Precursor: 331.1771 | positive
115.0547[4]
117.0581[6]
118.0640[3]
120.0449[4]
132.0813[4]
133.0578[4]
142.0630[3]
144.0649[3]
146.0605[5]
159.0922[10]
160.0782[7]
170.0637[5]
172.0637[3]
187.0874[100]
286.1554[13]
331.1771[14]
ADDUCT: [M+H]+
CANDIDATE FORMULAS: C10H22N10OS (-0.2 ppm), C17H22N4O3 (+1.9 ppm), C17H30O2S2 (+3.3 ppm), C12H23ClN8O (+4.5 ppm), C14H23F5N2O (-9.8 ppm); 38 CHNOPSFCl formulas within 10 ppm
FORMULA: C17H22N4O3
SMILES: COc1ccccc1-n1nccc1CN1CC(OC)CC1C(N)=O
INSTRUMENT: Bruker timsTOF Pro 2
COLLISION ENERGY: stepped 20/40/60 eV
CCS: 171.8
